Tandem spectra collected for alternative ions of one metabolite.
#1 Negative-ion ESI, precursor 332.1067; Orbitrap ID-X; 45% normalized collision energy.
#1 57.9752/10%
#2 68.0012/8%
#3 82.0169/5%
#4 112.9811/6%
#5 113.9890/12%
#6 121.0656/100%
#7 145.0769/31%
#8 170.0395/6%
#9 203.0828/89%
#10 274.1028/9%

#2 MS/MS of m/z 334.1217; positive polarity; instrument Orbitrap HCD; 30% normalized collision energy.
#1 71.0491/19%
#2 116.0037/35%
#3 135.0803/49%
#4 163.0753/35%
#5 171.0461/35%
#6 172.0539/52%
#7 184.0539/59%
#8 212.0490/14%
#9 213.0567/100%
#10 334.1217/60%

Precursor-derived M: 333.1140 from 332.1067 as [M-H]-; 333.1144 from 334.1217 as [M+H]+.
Deduce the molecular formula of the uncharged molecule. C16H19N3O3S
Main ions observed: from the [M+H]+ precursor, 184.0539 C7H10N3OS+, 172.0539 C6H10N3OS+, 171.0461 C6H9N3OS+, 163.0753 C10H11O2+, 135.0803 C9H11O+
Suggested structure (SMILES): Cc1cccc(C)c1OCC(=O)Nc1nnc(C2CCCO2)s1
